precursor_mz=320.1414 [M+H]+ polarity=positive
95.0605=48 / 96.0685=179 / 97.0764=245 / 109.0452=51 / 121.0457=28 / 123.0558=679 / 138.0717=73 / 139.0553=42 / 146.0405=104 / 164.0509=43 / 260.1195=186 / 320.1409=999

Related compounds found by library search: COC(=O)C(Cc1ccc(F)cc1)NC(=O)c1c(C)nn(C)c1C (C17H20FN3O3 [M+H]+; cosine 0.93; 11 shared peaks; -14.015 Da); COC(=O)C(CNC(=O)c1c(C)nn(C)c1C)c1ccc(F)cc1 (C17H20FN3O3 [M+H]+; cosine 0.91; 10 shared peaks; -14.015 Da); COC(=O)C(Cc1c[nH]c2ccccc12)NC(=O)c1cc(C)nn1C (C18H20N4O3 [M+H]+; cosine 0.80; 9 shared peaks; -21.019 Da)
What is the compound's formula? C16H18FN3O3
Detected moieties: ester; amide; methoxy; benzene ring; pyrazole; aryl fluoride
SMILES: C(=O)(OC)C(Cc1ccc(F)cc1)NC(=O)c1cnn(C)c1C
Instrument: Bruker timsTOF Pro 2
Energy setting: 20/40/60 eV combined
Collision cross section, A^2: 178.8
